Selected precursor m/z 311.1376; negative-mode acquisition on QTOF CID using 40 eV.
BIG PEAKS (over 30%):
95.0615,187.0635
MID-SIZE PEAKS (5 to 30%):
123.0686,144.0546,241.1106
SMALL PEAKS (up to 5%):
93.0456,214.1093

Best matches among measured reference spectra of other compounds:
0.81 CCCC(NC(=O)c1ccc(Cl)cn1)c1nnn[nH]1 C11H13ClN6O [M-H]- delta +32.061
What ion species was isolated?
[M-H]-
Formulas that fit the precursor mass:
C14H16N8O (+0.5 ppm), C13H28O4S2 (+6.3 ppm), C8H21ClN8O3 (+7.6 ppm), C12H24O9 (+9.1 ppm); 35 CHNOPSFCl formulas within 10 ppm
Candidate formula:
C14H16N8O
Product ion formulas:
241.1106 C13H13N4O-, 187.0635 C9H7N4O-, 123.0686 C5H7N4-, 95.0615 C5H7N2-
In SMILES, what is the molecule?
CCCC(NC(=O)c1cccc(-n2cccn2)n1)c1nnn[nH]1
